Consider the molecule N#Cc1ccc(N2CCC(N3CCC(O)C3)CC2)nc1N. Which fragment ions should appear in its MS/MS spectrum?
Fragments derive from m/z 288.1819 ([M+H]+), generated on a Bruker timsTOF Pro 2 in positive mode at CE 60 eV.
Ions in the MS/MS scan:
91.029 | 32 <C5H3N2+> / 105.046 | 5 <C6H5N2+> / 107.048 | 3 <C7H7O+> / 118.040 | 100 <C6H4N3+> / 120.056 | 7 <C6H6N3+> / 129.045 | 6 <C8H5N2+> / 132.056 | 4 <C7H6N3+> / 142.053 | 2 <C9H6N2+> / 146.071 | 5 <C8H8N3+> / 147.067 | 52 <C7H7N4+> / 156.057 | 6 <C9H6N3+> / 158.059 | 11 / 159.067 | 9 <C8H7N4+> / 171.067 | 7 <C9H7N4+> / 173.082 | 13 <C9H9N4+> / 185.083 | 4 <C10H9N4+>
Ion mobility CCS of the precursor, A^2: 167.5
